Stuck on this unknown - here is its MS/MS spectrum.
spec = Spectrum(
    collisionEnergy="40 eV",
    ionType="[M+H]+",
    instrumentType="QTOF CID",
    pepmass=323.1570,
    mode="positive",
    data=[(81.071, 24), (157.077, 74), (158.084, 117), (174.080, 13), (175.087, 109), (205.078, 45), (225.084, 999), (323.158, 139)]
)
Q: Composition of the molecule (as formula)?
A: C17H20F2N2O2
Q: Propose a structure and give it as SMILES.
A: Cc1cc(NC2CCC(O)CC2)c2cc(OC(F)F)ccc2n1
